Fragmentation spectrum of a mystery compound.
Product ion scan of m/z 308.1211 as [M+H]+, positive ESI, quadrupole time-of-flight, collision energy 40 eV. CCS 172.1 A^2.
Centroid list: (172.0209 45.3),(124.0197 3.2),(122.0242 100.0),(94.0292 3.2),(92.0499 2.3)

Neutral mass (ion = [M+H]+): 308.1211 - 1.0073 = 307.1138 Da.
Taking C15H15F2N3O2 from the 39 candidates at 10 ppm (+1.9 ppm error, RDBE 9).
Taking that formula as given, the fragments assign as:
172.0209 C7H4F2NO2+, loss of C8H12N2
124.0197 C6H3FNO+, loss of C9H13FN2O
122.0242 C6H4NO2+, loss of C9H12F2N2
94.0292 C5H4NO+, loss of C10H12F2N2O
Explained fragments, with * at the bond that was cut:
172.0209 *C(=O)c1ccc(OC(F)F)nc1
122.0242 *Oc1ccc(C(*)=O)cn1
94.0292 *Oc1ccc(*)cn1
On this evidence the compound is 6-(difluoromethoxy)-N-ethyl-N-[(pyridin-2-yl)methyl]pyridine-3-carboxamide (C15H15F2N3O2), SMILES CCN(Cc1ccccn1)C(=O)c1ccc(OC(F)F)nc1.
